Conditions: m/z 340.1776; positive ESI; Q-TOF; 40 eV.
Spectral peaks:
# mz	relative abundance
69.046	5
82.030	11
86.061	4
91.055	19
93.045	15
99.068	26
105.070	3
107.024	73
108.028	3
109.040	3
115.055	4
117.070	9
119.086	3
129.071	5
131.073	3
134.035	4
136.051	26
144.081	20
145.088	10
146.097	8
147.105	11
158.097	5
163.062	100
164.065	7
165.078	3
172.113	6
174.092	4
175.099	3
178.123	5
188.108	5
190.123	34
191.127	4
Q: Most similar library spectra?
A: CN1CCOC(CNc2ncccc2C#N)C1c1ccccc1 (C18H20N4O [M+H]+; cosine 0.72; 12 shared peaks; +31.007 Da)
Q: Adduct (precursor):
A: [M+H]+
Q: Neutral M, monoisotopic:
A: 339.1695
Q: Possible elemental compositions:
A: C15H30FNO2S2 (+0.4 ppm), C18H21N5O2 (+2.4 ppm), C17H25NO6 (+6.3 ppm); 33 CHNOPSFCl formulas within 10 ppm
Q: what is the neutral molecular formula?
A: C18H21N5O2
Q: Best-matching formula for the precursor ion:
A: C18H22N5O2+
Q: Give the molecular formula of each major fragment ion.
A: 190.123 C12H16NO+, 163.062 C7H7N4O+, 136.051 C6H6N3O+
Q: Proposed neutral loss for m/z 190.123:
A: C6H6N4O
Q: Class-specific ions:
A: 91.055 = benzyl/tropylium
Q: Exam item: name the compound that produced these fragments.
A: 3-methyl-N-{[(2S,3S)-4-methyl-3-phenylmorpholin-2-yl]methyl}-[1,2]oxazolo[5,4-d]pyrimidin-4-amine
Q: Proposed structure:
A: Cc1noc2ncnc(NCC3OCCN(C)C3c3ccccc3)c12
